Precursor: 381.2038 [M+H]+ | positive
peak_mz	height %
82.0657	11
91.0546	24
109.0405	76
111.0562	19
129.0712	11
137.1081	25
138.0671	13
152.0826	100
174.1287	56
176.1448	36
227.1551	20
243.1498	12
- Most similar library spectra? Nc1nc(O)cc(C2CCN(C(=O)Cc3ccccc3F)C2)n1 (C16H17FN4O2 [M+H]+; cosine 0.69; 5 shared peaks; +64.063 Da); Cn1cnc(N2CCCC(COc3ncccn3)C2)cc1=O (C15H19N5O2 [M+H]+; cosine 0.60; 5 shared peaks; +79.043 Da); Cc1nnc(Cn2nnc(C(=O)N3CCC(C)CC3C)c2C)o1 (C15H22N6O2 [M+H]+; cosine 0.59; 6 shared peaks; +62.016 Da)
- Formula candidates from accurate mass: C20H24N6O2 (+1.2 ppm), C18H29N4O3P (-3.2 ppm), C22H30F2OS (-5.3 ppm); 64 CHNOPSFCl formulas within 10 ppm
- Deduce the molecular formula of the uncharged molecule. C20H24N6O2
- Please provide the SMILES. Cc1nnc(Cn2nnc(C(=O)N3CCC(Cc4ccccc4)CC3)c2C)o1
- Name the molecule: 4-benzyl-1-{5-methyl-1-[(5-methyl-1,3,4-oxadiazol-2-yl)methyl]-1H-1,2,3-triazole-4-carbonyl}piperidine
- Instrument: Bruker timsTOF Pro 2
- Which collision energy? 40 eV
- Collision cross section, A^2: 200.4
